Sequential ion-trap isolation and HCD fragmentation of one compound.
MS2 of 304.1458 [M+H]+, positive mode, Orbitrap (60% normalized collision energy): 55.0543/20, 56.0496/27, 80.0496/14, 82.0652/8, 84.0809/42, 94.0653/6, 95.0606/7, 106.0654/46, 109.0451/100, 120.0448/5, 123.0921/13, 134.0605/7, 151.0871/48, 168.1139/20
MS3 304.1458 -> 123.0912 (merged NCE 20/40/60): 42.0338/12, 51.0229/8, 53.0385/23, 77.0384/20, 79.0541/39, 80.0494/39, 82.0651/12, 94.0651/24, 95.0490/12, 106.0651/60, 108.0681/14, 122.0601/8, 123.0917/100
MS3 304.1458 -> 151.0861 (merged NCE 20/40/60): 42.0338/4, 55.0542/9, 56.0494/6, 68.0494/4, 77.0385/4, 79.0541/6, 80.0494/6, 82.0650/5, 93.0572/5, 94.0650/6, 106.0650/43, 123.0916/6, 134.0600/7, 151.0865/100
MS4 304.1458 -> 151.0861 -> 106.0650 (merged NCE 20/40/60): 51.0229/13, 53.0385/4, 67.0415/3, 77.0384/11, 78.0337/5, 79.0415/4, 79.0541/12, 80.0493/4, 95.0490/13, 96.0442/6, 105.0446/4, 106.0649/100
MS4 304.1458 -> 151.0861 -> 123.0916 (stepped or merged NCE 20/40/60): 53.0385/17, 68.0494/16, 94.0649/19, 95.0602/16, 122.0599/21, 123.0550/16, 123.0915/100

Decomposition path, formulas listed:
C16H19FN3O2+ -(C9H8FNO2)-> C7H11N2+
C16H19FN3O2+ -(C8H8FNO)-> C8H11N2O+ -(CH3NO)-> C7H8N+
C16H19FN3O2+ -(C8H8FNO)-> C8H11N2O+ -(CO)-> C7H11N2+
- Formula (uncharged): C16H18FN3O2
- What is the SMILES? Nc1cc(C2CCN(C(=O)Cc3cccc(F)c3)CC2)no1
- Title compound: 1-[4-(5-AMINO-1,2-OXAZOL-3-YL)PIPERIDIN-1-YL]-2-(3-FLUOROPHENYL)ETHAN-1-ONE
